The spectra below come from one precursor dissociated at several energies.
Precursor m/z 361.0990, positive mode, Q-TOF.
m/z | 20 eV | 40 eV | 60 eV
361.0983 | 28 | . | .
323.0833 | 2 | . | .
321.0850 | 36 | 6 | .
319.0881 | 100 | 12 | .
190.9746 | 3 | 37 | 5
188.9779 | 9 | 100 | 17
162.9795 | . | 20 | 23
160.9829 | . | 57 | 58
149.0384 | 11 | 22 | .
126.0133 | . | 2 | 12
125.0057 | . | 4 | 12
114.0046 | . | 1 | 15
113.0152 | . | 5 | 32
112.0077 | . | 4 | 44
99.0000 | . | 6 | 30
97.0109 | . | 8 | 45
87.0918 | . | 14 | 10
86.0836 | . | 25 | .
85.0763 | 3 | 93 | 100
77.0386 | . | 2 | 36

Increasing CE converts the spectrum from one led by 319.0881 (C13H20ClN2O3S+) to one led by 85.0763 (C4H9N2+).
1. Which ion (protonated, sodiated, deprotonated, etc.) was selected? [M+H]+
2. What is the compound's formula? C15H21ClN2O4S
3. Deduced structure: CCOc1cc(C)c(Cl)cc1S(=O)(=O)N1CCN(C(C)=O)CC1
